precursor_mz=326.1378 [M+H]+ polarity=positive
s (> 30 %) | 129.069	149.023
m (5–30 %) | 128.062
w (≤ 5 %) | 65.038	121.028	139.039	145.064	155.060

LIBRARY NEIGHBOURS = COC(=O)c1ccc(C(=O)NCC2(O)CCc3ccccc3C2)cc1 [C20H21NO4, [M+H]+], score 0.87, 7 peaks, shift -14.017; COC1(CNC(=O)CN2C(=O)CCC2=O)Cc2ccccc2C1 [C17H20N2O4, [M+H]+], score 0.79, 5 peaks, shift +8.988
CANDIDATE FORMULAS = C20H20FNS (+1.5 ppm), C12H21F6NS (+1.9 ppm), C19H19NO4 (-2.7 ppm), C11H21ClFN5O3 (-3.6 ppm), C12H24NO7P (+4.6 ppm); 25 CHNOPSFCl formulas within 5 ppm
FORMULA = C19H19NO4
PRECURSOR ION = C19H20NO4+
SMILES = COC1(CNC(=O)c2ccc3c(c2)OCO3)Cc2ccccc2C1
INSTRUMENT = Orbitrap ID-X
COLLISION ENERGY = NCE 60
